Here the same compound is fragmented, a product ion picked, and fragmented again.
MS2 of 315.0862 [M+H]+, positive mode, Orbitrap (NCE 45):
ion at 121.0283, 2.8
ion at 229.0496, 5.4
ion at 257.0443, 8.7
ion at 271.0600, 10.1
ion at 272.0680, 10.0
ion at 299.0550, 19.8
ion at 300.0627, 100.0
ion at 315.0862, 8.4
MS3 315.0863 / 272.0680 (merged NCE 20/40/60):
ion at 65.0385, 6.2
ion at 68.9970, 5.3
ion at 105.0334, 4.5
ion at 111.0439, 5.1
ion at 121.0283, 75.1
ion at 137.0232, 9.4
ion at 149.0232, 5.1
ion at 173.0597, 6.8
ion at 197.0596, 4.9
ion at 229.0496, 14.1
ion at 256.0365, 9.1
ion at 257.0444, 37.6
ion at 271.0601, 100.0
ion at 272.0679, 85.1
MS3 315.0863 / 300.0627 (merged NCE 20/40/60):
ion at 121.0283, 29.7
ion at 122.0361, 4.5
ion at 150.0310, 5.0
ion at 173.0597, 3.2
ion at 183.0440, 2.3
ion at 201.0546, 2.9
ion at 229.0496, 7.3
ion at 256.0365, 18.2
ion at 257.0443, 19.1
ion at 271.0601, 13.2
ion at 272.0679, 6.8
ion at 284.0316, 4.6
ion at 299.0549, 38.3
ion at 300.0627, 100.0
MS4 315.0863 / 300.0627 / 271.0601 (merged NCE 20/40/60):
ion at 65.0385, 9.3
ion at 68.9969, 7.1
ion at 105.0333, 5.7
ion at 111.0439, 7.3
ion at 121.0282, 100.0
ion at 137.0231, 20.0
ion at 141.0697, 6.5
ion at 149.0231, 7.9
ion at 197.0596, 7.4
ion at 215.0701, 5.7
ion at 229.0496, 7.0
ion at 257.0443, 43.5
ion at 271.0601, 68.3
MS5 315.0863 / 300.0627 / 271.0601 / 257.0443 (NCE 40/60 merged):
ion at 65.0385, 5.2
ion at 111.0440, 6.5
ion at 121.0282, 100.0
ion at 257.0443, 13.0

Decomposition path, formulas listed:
C17H15O6+, minus C2H3O gives C15H12O5+
C17H15O6+, minus CH3 gives C16H12O6+, minus CHO gives C15H11O5+, minus CH2 gives C14H9O5+
{"formula": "C17H14O6", "class": "Phenylpropanoids and polyketides > Flavonoids", "np_class": "Shikimates and Phenylpropanoids; Flavonoids; Flavonols", "smiles": "c1(-c2ccc(O)cc2)oc2cc(OC)cc(O)c2c(=O)c1OC", "name": "Kumatakenin", "reported_from": "Glycyrrhiza glabra, Chiliadenus iphionoides, Glycyrrhiza aspera, Cistus laurifolius, among others"}
